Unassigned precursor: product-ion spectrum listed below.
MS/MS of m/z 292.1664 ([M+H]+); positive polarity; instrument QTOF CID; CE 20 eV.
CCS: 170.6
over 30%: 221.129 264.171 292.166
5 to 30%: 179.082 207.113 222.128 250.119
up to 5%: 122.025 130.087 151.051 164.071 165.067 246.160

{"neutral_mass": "291.1583", "neutral_losses": "CO (carbon monoxide) to 264.171; C3H6 (propene) to 250.119", "formula": "C15H21N3O3", "groups": "amide; lactam; pyridine", "smiles": "CC(C)Oc1ccc(C(=O)N2CCCNC(=O)C2C)nc1", "name": "(3S)-3-methyl-4-[5-(propan-2-yloxy)pyridine-2-carbonyl]-1,4-diazepan-2-one"}
